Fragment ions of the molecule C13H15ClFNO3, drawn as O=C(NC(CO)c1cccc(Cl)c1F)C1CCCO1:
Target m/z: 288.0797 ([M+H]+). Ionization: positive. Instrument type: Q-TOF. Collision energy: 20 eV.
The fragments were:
strong (>30%): 71.050 [C4H7O+] 116.071 [C5H10NO2+] 172.033 [C8H8ClFN+] 173.017 [C8H7ClFO+] 190.044 [C8H10ClFNO+]
medium (5-30%): 88.077 [C4H10NO+] 125.016 137.040 [C8H6FO+] 153.011 270.070 [C13H14ClFNO2+] 288.081 [C13H16ClFNO3+]
CCS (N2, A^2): 161.8
